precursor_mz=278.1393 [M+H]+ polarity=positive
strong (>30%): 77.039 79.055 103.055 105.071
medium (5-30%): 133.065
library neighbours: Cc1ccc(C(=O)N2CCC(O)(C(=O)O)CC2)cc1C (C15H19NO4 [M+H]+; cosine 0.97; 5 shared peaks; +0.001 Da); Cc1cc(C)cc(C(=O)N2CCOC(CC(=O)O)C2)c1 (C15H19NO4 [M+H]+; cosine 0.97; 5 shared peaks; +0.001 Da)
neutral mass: 277.1314
candidate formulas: C12H20FNO5 (-1.9 ppm), C15H19NO4 (+2.2 ppm), C13H16FN5O (-6.7 ppm), C16H20FNS (+7.1 ppm), C12H23NO4S (-9.9 ppm); 16 CHNOPSFCl formulas within 10 ppm
formula: C15H19NO4
smiles: c1cc(C)c(C(=O)N2CCC(O)(C(=O)O)CC2)c(C)c1
name: 1-(2,6-dimethylbenzoyl)-4-hydroxypiperidine-4-carboxylic acid
instrument: Bruker timsTOF Pro 2
collision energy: 60 eV
ccs: 161.1
